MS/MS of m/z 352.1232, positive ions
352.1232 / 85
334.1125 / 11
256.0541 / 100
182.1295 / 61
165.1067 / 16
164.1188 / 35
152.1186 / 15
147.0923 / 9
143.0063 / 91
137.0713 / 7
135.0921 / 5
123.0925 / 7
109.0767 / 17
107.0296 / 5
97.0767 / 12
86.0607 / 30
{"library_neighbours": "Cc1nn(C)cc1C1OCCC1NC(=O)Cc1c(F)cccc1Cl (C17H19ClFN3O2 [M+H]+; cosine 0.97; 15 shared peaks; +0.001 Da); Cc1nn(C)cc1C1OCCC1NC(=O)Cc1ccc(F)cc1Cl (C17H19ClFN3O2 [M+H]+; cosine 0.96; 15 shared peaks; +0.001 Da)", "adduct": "[M+H]+", "formula": "C17H19ClFN3O2", "neutral_losses": "H2O (water) to 334.1125", "smiles": "Cc1nn(C)cc1C1OCCC1NC(=O)Cc1cccc(Cl)c1F", "instrument": "Bruker timsTOF Pro 2", "collision_energy": "stepped 20/40/60 eV", "ccs": "176.3"}
